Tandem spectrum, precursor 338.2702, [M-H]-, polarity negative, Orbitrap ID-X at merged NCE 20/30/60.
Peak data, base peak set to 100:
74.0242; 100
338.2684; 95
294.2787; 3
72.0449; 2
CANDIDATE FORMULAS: C20H37NO3 (+0.4 ppm), C13H34FN7O2 (+4.9 ppm)
FORMULA: C20H37NO3
FRAGMENTS: 74.0242 C2H4NO2-
CLASS: Carboxylic acids and derivatives / Amino acids, peptides, and analogues
GROUPS: carboxylic acid; amide; long alkyl chain
SMILES: CCCCCCCCC=CCCCCCCCC(=O)NCC(=O)O
NAME: N-oleoylglycine
REPORTED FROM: Homo sapiens
